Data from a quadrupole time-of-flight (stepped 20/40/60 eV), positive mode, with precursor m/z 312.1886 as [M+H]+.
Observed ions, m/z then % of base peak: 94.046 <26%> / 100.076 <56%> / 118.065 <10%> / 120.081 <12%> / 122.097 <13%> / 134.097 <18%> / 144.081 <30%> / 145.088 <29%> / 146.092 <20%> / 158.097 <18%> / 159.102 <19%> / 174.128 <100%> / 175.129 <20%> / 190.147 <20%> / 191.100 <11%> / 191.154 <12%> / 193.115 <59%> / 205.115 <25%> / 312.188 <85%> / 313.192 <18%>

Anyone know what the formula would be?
C16H23F2N3O
What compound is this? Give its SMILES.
CCC1CN(C)c2ccccc2CN1C(=O)C(N)CC(F)F
